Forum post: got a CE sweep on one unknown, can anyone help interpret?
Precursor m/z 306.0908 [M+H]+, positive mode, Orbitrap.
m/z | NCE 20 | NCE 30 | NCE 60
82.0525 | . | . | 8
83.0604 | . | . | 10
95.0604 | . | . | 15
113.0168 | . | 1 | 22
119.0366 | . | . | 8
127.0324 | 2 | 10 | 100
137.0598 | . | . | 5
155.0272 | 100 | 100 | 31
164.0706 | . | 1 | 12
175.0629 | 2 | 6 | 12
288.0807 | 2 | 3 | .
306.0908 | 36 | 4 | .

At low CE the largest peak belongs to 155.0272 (C6H7N2OS+); by high CE, 127.0324 (C5H7N2S+) is largest.
Fragments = 175.0629 C10H9NO2+; 164.0706 C9H10NO2+; 155.0272 C6H7N2OS+; 127.0324 C5H7N2S+; 113.0168 C4H5N2S+; 83.0604 C4H7N2+
Formula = C14H15N3O3S
Smiles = C1COc2cc(NC(=O)CSc3nccn3C)ccc2O1
